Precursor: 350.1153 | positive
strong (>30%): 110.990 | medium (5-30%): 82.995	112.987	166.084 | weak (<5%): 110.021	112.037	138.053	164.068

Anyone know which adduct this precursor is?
[M+H]+
Formula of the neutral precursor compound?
C14H18F3N3O2S
Major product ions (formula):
166.084 C7H11F3N+; 110.990 C5H3OS+; 82.995 C4H3S+
Groups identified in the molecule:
amide, tertiary amine, pyrrolidine, thiophene, trifluoromethyl
Annotation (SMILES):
O=C(CNC(=O)c1ccsc1)NCC1CCN(CC(F)(F)F)C1
MS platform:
Bruker timsTOF Pro 2
Which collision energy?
60 eV
CCS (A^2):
167.9
